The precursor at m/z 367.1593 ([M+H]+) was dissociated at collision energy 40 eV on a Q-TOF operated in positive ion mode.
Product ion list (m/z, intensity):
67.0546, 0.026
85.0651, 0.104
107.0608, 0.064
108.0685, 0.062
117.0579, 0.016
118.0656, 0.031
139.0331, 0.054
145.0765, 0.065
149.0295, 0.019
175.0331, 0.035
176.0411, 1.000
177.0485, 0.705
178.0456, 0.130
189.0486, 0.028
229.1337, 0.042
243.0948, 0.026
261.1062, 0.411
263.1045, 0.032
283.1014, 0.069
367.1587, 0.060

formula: C20H22N4OS
groups: thioether; benzene ring; imidazole; pyrimidine
smiles: CC(Sc1ncc(-c2ccccc2)n1CC1CCCO1)c1ncccn1
